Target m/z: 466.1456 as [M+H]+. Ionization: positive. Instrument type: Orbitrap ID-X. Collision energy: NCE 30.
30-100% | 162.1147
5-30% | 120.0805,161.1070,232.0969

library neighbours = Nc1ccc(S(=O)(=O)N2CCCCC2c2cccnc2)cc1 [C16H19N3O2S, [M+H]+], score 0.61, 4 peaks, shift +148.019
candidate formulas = C21H27N3O5S2 (-1.9 ppm), C18H26Cl2F5N3O (+2.2 ppm), C17H20F5N7OS (+2.8 ppm), C15H22F6N5O3P (+4.0 ppm); 135 CHNOPSFCl formulas within 5 ppm
formula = C21H27N3O5S2
fragments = 162.1147 C10H14N2+, 161.1070 C10H13N2+, 120.0805 C8H10N+
smiles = COc1ccc(N2CCCCS2(=O)=O)cc1S(=O)(=O)N1CCN(c2ccccc2)CC1
